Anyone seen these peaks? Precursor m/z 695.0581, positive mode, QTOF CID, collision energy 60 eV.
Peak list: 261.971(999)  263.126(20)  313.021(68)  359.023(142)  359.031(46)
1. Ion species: [2M+Na]+
2. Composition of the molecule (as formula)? C15H13ClN2O3S
3. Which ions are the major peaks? 359.023 C15H13ClN2NaO3S+
